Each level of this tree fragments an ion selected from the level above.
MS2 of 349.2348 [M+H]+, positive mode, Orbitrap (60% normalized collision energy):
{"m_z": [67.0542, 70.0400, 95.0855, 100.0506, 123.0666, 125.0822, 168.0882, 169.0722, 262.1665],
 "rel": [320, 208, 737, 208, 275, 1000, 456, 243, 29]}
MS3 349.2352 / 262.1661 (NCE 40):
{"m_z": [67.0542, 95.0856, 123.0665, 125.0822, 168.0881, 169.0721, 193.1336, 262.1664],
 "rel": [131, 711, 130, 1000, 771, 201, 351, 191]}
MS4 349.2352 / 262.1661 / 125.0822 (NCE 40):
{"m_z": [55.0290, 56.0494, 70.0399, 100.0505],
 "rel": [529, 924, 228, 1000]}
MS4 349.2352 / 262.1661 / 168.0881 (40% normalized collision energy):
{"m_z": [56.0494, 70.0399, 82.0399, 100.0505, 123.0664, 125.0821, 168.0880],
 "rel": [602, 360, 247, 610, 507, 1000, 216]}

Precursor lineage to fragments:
C17H29N6O2+, minus C4H9NO gives C13H20N5O+, minus C8H11NO gives C5H9N4+
C17H29N6O2+, minus C4H9NO gives C13H20N5O+, minus C7H10 gives C6H10N5O+
1. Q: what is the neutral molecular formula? C17H28N6O2
2. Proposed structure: O=C(NCC1(N2CCOCC2)CCCCC1)N1CCn2cnnc2C1
